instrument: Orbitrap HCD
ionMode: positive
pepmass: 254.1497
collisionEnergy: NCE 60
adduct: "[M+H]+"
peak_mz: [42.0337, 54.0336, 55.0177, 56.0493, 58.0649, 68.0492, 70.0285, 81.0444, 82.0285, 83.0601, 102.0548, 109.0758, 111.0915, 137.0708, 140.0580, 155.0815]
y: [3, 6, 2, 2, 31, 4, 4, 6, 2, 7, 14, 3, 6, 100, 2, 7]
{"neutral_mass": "253.1426", "formula": "C12H19N3O3", "smiles": "CCc1cc(C(=O)N(CC)CCC(=O)O)n(C)n1"}
